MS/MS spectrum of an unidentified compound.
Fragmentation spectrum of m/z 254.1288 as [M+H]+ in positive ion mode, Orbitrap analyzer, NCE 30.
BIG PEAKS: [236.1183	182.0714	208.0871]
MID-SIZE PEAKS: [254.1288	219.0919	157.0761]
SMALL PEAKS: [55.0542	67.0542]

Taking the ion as [M+H]+, the neutral mass is 254.1288 - 1.0073 = 253.1215 Da.
Candidate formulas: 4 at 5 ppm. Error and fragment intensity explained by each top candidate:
C15H15N3O 0.0 ppm, 97%
C7H17ClFN7 -1.1 ppm, 2%
C7H19N5O3S +2.6 ppm, 2%
C12H16FN3O2 -4.5 ppm, 2%
Under C15H15N3O, m/z 236.1183 reads as C15H14N3+; under C7H17ClFN7 it has no valid formula.
Record: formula C15H15N3O; mass accuracy 0.0 ppm; RDBE 10; chosen by fragment support.
Fragments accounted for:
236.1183 C15H14N3+, loss of water (H2O)
219.0919 C15H11N2+, loss of H5NO
208.0871 C13H10N3+, loss of C2H6O
182.0714 C11H8N3+, loss of C4H8O
157.0761 C10H9N2+, loss of C5H7NO
55.0542 C4H7+, loss of C11H9N3O
Q: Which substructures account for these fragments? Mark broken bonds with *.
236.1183 *C1CCN(c2nc3ccccc3cc2C#N)CC1
The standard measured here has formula C15H15N3O and structure C1(O)CCN(c2nc3ccccc3cc2C#N)CC1.
